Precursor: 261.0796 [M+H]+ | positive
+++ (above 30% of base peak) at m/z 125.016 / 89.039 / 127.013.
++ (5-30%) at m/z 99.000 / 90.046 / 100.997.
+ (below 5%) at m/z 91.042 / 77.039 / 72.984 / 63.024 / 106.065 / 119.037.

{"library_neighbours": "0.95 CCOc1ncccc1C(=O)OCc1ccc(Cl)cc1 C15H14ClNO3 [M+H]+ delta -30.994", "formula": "C14H13ClN2O", "fragments": "125.016 C7H6Cl+; 91.042 C6H5N+; 90.046 C7H6+; 89.039 C7H5+", "diagnostic_ions": "125.016 = chlorobenzyl, 77.039 = phenyl", "groups": "amide, aniline nitrogen, benzene ring, aryl chloride", "smiles": "NC(=O)c1ccc(NCc2ccc(Cl)cc2)cc1", "instrument": "Bruker timsTOF Pro 2", "collision_energy": "60 eV", "ccs": "166.4"}
